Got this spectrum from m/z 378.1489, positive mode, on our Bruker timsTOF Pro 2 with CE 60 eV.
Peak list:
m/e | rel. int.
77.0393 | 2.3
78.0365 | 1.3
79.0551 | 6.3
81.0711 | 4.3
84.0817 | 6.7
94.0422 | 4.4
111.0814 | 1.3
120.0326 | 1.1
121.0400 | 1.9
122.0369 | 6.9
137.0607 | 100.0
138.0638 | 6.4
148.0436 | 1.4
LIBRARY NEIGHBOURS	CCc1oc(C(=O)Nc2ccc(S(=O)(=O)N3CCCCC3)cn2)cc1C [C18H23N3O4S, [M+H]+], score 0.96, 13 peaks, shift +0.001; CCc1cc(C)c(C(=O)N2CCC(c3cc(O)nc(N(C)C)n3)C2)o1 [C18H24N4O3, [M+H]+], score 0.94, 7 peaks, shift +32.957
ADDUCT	[M+H]+
FORMULA	C18H23N3O4S
FRAGMENTS	137.0607 C8H9O2+; 84.0817 C5H10N+; 81.0711 C6H9+; 79.0551 C6H7+
DIAGNOSTIC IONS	84.0817 = tetrahydropyridinium (piperidine type)
NAME	5-ethyl-3-methyl-N-[5-(piperidine-1-sulfonyl)pyridin-2-yl]furan-2-carboxamide
SMILES	CCc1cc(C)c(C(=O)Nc2ccc(S(=O)(=O)N3CCCCC3)cn2)o1
